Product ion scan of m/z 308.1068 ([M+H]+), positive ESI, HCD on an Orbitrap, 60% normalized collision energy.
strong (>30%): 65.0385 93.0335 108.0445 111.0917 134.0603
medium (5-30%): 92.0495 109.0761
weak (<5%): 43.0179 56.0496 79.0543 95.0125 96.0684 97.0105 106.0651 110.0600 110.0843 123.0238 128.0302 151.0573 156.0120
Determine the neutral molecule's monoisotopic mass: 307.0991
Assigned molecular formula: C14H17N3O3S
Which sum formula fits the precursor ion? C14H18N3O3S+
Can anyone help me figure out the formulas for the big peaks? 134.0603 C8H8NO+; 111.0917 C6H11N2+; 109.0761 C6H9N2+; 106.0651 C7H8N+; 96.0684 C5H8N2+; 92.0495 C6H6N+
Putative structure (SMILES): C(C)c1nc(C)cn1S(=O)(=O)c1ccc(NC(C)=O)cc1
